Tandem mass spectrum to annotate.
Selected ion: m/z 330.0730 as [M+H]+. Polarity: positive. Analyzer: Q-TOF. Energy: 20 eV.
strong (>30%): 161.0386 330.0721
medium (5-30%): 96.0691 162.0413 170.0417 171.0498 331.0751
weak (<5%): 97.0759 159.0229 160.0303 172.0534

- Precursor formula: C13H14F2N3O3S+
- Propose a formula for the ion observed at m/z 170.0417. C8H6F2NO+
- Which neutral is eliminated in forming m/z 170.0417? C5H8N2O2S
- From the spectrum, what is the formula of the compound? C13H13F2N3O3S
- How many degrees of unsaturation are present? 8
- Detected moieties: aniline nitrogen, sulfonamide, benzene ring, pyrazole, aryl fluoride
- Proposed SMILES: c1cc(F)c(F)c2c1N(S(=O)(=O)c1cnn(C)c1C)CCO2
